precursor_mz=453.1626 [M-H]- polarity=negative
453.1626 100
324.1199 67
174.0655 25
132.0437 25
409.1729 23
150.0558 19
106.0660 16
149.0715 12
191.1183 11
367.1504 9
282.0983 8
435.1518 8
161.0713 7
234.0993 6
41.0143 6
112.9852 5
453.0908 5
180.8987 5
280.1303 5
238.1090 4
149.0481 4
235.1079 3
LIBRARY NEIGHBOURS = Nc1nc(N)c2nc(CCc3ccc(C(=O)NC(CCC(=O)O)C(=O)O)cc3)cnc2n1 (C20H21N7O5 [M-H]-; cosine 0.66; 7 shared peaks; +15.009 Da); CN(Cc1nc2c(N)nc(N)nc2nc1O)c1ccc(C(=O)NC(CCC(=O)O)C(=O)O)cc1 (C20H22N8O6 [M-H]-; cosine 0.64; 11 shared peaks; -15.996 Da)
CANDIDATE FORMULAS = C20H22N8O5 (-3.2 ppm), C16H32F2O10S (+3.2 ppm), C19H28FN6O2PS (-3.8 ppm), C24H32Cl2O4 (+4.6 ppm); 126 CHNOPSFCl formulas within 5 ppm
FORMULA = C20H22N8O5
FRAGMENTS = 409.1729 C19H21N8O3-; 174.0655 C7H6N6-; 150.0558 C8H8NO2-
NEUTRAL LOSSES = CO2 (carbon dioxide) to 409.1729
CLASS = Carboxylic acids and derivatives / Amino acids, peptides, and analogues
NAME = methotrexate
SMILES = CN(Cc1cnc2nc(N)nc(N)c2n1)c1ccc(C(=O)NC(CCC(=O)O)C(=O)O)cc1
INSTRUMENT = Orbitrap ID-X, MSn scans merged into one pseudo-MS2
COLLISION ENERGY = NCE 20/30/40/60 merged
